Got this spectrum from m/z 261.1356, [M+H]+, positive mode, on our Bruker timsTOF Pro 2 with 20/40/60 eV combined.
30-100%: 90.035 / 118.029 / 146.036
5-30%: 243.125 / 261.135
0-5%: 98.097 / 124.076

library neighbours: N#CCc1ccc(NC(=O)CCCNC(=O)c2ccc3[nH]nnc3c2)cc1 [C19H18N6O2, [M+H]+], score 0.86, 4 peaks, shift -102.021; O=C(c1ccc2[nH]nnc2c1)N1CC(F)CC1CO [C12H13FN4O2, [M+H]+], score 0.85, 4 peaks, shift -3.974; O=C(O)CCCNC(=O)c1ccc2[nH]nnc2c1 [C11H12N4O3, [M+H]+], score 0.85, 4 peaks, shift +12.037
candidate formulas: C10H17FN4O3 (-0.6 ppm), C12H21ClN2O2 (-3.2 ppm), C13H16N4O2 (+3.8 ppm), C8H16F4N4O (+8.8 ppm); 12 CHNOPSFCl formulas within 10 ppm
formula: C13H16N4O2
fragments: 243.125 C13H15N4O+; 146.036 C7H4N3O+; 98.097 C6H12N+
smiles: CCC1(O)CCN(C(=O)c2ccc3[nH]nnc3c2)C1
name: 1-(1H-1,2,3-benzotriazole-5-carbonyl)-3-ethylpyrrolidin-3-ol
